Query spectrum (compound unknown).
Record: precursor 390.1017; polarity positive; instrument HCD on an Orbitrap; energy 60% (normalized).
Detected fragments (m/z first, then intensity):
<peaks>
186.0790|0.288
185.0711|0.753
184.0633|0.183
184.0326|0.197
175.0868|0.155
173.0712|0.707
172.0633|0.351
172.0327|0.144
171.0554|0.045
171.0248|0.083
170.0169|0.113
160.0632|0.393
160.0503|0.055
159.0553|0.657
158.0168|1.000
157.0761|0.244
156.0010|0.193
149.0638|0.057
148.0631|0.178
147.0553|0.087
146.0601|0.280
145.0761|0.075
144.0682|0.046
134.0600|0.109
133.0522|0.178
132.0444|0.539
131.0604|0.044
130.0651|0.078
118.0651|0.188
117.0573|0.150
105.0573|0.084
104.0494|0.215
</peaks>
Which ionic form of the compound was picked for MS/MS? [M+H]+. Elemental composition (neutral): C19H17ClFN3O3. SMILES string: COCc1nc2cc(NC3CCN(c4ccc(F)c(Cl)c4)C3=O)ccc2o1.
